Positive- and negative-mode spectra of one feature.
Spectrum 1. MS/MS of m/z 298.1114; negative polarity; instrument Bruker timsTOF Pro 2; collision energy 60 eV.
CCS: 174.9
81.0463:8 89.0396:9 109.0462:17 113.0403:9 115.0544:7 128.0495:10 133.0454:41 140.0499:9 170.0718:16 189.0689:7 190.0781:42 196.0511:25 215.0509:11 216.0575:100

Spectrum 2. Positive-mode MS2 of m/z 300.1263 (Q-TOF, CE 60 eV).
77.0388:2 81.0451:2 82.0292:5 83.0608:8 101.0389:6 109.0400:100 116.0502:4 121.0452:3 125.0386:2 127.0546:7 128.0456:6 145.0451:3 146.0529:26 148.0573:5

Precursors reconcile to 299.1187 from 298.1114 as [M-H]-; 299.1190 from 300.1263 as [M+H]+.
FORMULA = C15H14FN5O
FRAGMENTS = from the [M+H]+ precursor, 109.0400 C5H5N2O+; 83.0608 C4H7N2+
SMILES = Cc1ccc(F)c(-c2cc(NC(=O)c3cnn(C)c3)[nH]n2)c1
NAME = N-[3-(2-fluoro-5-methylphenyl)-1H-pyrazol-5-yl]-1-methyl-1H-pyrazole-4-carboxamide
